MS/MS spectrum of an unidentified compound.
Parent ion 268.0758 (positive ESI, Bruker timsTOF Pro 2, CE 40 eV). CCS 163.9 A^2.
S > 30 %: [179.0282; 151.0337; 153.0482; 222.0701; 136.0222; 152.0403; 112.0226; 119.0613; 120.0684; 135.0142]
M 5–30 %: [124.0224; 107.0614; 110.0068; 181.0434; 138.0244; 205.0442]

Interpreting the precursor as [M+H]+ gives M = 268.0758 - 1.0073, i.e. 267.0685 Da.
Mass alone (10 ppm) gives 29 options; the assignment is C11H13N3O3S, error +2.9 ppm, RDBE 7.
My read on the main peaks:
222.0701 C10H12N3OS+, loss of formic acid (or H2O + CO) (CH2O2)
179.0282 C8H7N2OS+, loss of C3H7NO2
153.0482 C7H9N2S+, loss of C4H5NO3
152.0403 C7H8N2S+, loss of C4H6NO3
151.0337 C7H7N2S+, loss of C4H7NO3
136.0222 C7H6NS+, loss of C4H8N2O3
135.0142 C7H5NS+, loss of C4H9N2O3
Likely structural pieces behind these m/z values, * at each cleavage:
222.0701 *C(C)NC(=O)c1cc2c(C)nn(C)c2s1
179.0282 *C(=O)c1cc2c(C)nn(C)c2s1
153.0482 *c1cc2c(C)nn(C)c2s1
152.0403 *c1cc2c(C)nn(C)c2s1
The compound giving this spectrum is 2-({1,3-dimethyl-1H-thieno[2,3-c]pyrazol-5-yl}formamido)propanoic acid, C11H13N3O3S, SMILES Cc1nn(C)c2sc(C(=O)NC(C)C(=O)O)cc12.
Stereochemistry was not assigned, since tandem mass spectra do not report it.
